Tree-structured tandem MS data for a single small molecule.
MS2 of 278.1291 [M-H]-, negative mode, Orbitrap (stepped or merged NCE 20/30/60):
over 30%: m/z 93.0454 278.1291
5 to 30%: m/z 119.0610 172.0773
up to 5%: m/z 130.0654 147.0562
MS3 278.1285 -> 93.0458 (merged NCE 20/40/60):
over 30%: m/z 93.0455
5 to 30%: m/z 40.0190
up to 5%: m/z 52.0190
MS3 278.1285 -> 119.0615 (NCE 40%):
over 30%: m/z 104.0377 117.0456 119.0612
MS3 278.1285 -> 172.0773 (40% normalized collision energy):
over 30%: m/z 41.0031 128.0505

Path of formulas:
C17H16N3O- -(C12H11NO)-> C5H5N2-
C17H16N3O- -(C10H9NO)-> C7H7N2-
C17H16N3O- -(C6H6N2)-> C11H10NO-
1. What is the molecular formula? C17H17N3O
2. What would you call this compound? Ramosetron
3. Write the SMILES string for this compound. Cn1cc(C(=O)C2CCc3nc[nH]c3C2)c2ccccc21
